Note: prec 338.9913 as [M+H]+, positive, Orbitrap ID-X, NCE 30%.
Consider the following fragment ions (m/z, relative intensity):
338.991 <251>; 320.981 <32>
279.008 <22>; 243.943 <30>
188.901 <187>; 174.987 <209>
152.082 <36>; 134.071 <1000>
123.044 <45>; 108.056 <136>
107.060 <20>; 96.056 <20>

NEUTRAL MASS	337.9837
FORMULA	C12H11BrN4OS
NAME	4-bromo-N-[1-(pyrazin-2-yl)azetidin-3-yl]thiophene-2-carboxamide
SMILES	O=C(NC1CN(c2cnccn2)C1)c1cc(Br)cs1
